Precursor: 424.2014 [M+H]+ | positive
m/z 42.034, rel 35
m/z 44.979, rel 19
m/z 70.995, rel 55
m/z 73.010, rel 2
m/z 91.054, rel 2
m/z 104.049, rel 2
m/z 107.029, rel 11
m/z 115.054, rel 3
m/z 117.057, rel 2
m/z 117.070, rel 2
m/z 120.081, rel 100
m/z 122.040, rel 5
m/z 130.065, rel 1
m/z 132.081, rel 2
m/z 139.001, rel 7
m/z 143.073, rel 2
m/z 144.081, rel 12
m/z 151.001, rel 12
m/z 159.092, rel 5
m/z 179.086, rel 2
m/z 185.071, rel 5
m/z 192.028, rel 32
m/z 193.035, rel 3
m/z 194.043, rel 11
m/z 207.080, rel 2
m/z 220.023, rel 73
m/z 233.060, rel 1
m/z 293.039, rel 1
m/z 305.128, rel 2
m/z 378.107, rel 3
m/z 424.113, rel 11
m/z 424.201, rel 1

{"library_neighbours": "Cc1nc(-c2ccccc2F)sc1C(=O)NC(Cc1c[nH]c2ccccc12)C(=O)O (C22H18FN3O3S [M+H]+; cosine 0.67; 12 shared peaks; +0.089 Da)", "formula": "C27H25N3O2", "fragments": "144.081 C10H10N+, 120.081 C8H10N+, 42.034 C2H4N+", "class": "Organoheterocyclic compounds > Isoquinolines and derivatives > Isoquinolones and derivatives", "smiles": "CN1C(=O)c2ccccc2C(C(=O)NCCc2c[nH]c3ccccc23)C1c1ccccc1", "instrument": "Orbitrap ID-X, MSn scans merged into one pseudo-MS2", "collision_energy": "merged NCE 20/30/40/60"}
